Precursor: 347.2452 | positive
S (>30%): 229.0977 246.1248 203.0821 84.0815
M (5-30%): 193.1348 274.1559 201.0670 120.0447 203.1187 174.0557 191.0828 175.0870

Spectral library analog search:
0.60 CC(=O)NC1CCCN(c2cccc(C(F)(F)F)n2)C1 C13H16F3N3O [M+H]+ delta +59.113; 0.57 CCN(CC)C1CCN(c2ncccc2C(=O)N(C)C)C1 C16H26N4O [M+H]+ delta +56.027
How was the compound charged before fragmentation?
[M+H]+
Formula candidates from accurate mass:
C19H30N4O2 (+3.0 ppm), C19H38OS2 (+4.4 ppm), C16H34N4O2S (-6.7 ppm), C14H30F4N4O (+6.8 ppm), C14H28F2N8 (-7.4 ppm); 15 CHNOPSFCl formulas within 10 ppm
Molecular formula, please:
C19H30N4O2
Mass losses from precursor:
C4H11N (diethylamine) to 274.1559
Can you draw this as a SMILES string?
C1CN(C(=O)NCC)CCC1Nc1cccc(C(=O)N(CC)CC)c1
Instrument:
Bruker timsTOF Pro 2
Which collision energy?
40 eV
CCS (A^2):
180.7
